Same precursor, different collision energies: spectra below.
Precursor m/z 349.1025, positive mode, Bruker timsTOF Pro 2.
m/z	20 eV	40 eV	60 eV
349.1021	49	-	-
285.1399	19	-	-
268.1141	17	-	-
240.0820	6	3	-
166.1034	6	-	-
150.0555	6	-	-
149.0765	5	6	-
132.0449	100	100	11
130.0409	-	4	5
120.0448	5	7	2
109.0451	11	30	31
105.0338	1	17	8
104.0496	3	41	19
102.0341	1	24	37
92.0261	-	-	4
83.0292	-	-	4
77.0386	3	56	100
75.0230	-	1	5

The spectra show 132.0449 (C8H6NO+) as the strongest signal at low energy, with 77.0386 (C6H5+) taking its place at high energy.
1. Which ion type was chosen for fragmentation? [M+H]+
2. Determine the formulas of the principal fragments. 132.0449 C8H6NO+, 109.0451 C7H6F+, 104.0496 C7H6N+, 102.0341 C7H4N+, 77.0386 C6H5+
3. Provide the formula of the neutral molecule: C17H17FN2O3S
4. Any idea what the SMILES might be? S(=O)(=O)(Cc1noc2ccccc12)NCCCc1cccc(F)c1
5. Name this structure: 1-(1,2-benzoxazol-3-yl)-N-[3-(3-fluorophenyl)propyl]methanesulfonamide
